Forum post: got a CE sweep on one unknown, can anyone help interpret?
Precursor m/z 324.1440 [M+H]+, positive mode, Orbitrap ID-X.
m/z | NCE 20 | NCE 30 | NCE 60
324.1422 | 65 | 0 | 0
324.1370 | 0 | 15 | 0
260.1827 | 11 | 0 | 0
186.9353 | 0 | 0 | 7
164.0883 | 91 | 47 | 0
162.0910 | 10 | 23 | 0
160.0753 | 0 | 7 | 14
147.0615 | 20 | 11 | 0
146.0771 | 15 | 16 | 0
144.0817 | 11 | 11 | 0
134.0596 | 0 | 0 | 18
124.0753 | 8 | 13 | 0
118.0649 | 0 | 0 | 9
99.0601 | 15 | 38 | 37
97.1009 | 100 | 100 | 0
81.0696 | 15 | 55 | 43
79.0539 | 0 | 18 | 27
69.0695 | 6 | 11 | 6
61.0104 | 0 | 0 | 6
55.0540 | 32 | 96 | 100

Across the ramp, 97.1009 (C7H13+) is the base peak at the low end and 55.0540 (C4H7+) at the high end.
- Label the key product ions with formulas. 164.0883 C7H12F2NO+; 147.0615 C7H9F2O+; 146.0771 C7H10F2N+; 144.0817 C7H11FNO+; 124.0753 C7H10NO+; 99.0601 C6H8F+; 97.1009 C7H13+; 81.0696 C6H9+
- Deduce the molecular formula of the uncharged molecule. C14H23F2NO3S
- Report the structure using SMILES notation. O=C(NS(=O)(=O)CC1CCCCC1)C1CCCC1C(F)F
